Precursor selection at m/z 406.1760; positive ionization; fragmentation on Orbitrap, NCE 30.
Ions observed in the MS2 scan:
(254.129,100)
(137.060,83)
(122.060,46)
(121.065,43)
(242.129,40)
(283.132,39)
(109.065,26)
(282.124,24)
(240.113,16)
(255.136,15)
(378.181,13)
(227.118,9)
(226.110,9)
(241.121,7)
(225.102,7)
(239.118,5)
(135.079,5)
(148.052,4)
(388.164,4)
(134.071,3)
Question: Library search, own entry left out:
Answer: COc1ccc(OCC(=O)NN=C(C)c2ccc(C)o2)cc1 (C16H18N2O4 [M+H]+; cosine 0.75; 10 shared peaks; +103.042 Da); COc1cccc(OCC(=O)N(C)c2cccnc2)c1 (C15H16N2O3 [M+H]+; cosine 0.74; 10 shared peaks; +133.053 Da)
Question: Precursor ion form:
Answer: [M+H]+
Question: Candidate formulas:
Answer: C15H24F5N3O4 (+0.1 ppm), C23H23N3O4 (-0.3 ppm), C11H26F2N7O5P (-3.4 ppm), C24H19N7 (-3.6 ppm), C14H31NO10S (+4.6 ppm); 60 CHNOPSFCl formulas within 5 ppm
Question: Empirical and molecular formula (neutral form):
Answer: C23H23N3O4
Question: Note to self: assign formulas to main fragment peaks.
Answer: 254.129 C15H16N3O+; 137.060 C8H9O2+; 122.060 C7H8NO+
Question: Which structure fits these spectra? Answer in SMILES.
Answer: COc1ccc(OCC(=O)Nc2c(C#N)c(C)c(C)n2-c2ccc(OC)cc2)cc1
